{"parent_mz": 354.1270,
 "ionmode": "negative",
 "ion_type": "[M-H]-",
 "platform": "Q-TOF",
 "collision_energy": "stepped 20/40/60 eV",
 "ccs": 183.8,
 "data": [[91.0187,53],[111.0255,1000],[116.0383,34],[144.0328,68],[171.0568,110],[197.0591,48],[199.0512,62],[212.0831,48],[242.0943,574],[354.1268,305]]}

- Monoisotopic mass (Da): 355.1332
- Precursor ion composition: C19H17FN3O3-
- Which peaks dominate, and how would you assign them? 171.0568 C10H7N2O-, 144.0328 C8H4N2O-, 111.0255 C6H4FO-
- what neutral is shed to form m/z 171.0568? C9H10FNO2
- Candidate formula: C19H18FN3O3
- Functional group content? amide; benzene ring; pyrimidine; aryl fluoride
- In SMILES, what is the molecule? c1cccc2nc(CCC(=O)NCCOc3ccccc3F)[nH]c(=O)c12
- Name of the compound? N-[2-(2-fluorophenoxy)ethyl]-3-(4-oxo-3,4-dihydroquinazolin-2-yl)propanamide
